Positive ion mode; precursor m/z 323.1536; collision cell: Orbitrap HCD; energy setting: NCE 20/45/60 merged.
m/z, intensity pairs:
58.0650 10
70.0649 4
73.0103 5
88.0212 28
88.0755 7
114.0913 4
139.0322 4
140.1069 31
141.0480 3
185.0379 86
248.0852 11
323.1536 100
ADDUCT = [M+H]+
PRECURSOR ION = C15H23N4O2S+
FRAGMENTS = 248.0852 C12H14N3OS+; 140.1069 C8H14NO+; 58.0650 C3H8N+
FORMULA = C15H22N4O2S
RDBE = 7
GROUPS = amide; tertiary amine; piperidine; morpholine; thiazole
SMILES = C(=O)(c1csc(NC2CC2)n1)N1CCC2OCCN(C)C2C1
